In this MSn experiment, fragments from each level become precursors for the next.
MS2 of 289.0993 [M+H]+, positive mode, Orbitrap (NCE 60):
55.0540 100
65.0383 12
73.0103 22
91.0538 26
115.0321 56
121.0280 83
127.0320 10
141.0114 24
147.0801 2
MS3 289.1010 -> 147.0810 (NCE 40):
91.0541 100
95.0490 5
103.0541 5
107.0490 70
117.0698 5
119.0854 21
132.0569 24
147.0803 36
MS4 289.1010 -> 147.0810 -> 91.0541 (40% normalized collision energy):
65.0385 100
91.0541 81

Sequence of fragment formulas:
C15H17N2O2S+ -(C5H6N2OS)-> C10H11O+ -(C3H4O)-> C7H7+
FORMULA	C15H16N2O2S
SMILES	c1ccc(C(=O)Nc2ncc(C)s2)c(OCC2CC2)c1
